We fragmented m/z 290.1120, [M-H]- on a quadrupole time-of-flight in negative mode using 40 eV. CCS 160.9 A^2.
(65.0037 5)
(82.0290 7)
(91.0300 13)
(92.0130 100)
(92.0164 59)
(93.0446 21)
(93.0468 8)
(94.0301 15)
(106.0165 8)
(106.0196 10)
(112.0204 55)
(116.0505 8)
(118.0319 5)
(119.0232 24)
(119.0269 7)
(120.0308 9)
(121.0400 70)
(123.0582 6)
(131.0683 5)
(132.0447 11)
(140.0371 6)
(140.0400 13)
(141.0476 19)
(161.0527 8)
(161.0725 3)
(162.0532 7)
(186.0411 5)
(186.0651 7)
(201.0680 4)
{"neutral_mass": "291.1195", "formula": "C12H16F3N3O2", "precursor_ion": "C12H15F3N3O2-", "groups": "amide, secondary amine, pyrrolidine, trifluoromethyl", "smiles": "Cc1noc(C)c1CNC(=O)C1CNCC1C(F)(F)F", "name": "(3S,4S)-N-[(3,5-dimethyl-1,2-oxazol-4-yl)methyl]-4-(trifluoromethyl)pyrrolidine-3-carboxamide"}
